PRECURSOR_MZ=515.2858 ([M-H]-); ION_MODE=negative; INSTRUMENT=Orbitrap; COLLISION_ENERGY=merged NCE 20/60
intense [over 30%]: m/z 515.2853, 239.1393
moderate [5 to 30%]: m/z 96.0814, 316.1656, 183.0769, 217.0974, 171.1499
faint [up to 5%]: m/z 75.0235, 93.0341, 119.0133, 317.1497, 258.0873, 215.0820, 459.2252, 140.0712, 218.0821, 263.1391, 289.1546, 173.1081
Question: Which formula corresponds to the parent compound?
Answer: C27H40N4O6
Question: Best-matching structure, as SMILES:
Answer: C(CC)CN1C(=O)C(=CC=CC2C(=O)N(CCCC)C(=O)N(CCCC)C2=O)C(=O)N(CCCC)C1=O
Question: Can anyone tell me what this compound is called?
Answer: DiBAC4(3)
